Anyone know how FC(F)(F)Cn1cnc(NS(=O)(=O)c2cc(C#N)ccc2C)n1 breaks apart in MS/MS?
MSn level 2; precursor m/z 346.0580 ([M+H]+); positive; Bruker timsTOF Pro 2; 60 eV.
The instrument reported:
#m/z (Th),Rel. Int.,assignment
70.041,51,C2H4N3+
83.011,30,C2H2F3+
89.039,29,
97.051,100,C3H5N4+
102.034,12,C7H4N+
116.050,18,
139.036,9,
144.056,25,
154.041,12,
166.047,26,
196.062,13,
278.065,7,
